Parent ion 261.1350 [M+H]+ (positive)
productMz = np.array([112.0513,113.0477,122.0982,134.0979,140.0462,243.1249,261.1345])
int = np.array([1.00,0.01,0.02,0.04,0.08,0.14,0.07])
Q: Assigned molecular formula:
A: C13H16N4O2
Q: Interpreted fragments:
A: 243.1249 C13H15N4O+, 140.0462 C5H6N3O2+, 112.0513 C4H6N3O+
Q: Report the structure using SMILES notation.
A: Cc1ccc(NC(=O)Cn2ncn(C)c2=O)c(C)c1
Q: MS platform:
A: Bruker timsTOF Pro 2
Q: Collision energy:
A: 20 eV
Q: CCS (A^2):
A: 158.9
